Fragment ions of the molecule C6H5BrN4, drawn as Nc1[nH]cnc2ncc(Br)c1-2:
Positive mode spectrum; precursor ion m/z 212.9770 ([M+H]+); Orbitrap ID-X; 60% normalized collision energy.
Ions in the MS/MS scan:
134.0586 100
107.0477 40
117.0320 30
212.9771 22
195.9504 16
80.0368 3
